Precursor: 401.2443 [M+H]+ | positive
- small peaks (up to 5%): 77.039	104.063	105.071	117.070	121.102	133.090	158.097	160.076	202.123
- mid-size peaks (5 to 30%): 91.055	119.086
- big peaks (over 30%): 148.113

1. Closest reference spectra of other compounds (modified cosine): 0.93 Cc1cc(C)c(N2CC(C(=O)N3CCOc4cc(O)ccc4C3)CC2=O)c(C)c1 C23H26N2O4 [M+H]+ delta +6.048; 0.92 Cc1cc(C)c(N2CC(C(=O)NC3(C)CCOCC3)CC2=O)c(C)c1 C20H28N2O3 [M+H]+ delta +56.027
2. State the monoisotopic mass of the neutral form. 400.2362
3. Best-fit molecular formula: C23H32N2O4
4. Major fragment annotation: 202.123 C13H16NO+, 160.076 C10H10NO+, 148.113 C10H14N+, 119.086 C9H11+, 91.055 C7H7+
5. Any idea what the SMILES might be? Cc1cc(C)c(N2CC(C(=O)N3CCOCC4(CCOCC4)C3)CC2=O)c(C)c1
6. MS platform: Bruker timsTOF Pro 2
7. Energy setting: 60 eV
8. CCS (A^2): 200.6
